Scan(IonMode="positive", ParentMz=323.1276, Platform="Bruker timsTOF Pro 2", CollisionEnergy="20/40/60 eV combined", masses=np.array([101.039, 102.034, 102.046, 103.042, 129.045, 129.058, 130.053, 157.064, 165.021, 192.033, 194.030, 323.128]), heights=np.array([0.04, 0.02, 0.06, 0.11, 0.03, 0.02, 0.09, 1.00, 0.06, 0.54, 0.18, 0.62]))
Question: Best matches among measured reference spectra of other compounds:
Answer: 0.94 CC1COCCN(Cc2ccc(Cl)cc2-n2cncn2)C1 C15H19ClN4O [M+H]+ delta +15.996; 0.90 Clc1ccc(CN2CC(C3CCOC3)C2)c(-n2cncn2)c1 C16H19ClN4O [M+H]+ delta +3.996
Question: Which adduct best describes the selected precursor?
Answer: [M+H]+
Question: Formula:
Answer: C15H19ClN4O2
Question: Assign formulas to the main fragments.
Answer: 192.033 C9H7ClN3+; 103.042 C7H5N+
Question: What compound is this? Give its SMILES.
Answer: COC1CC(CO)N(Cc2ccc(Cl)cc2-n2cncn2)C1
Question: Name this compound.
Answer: [(2S,4R)-1-{[4-chloro-2-(1H-1,2,4-triazol-1-yl)phenyl]methyl}-4-methoxypyrrolidin-2-yl]methanol
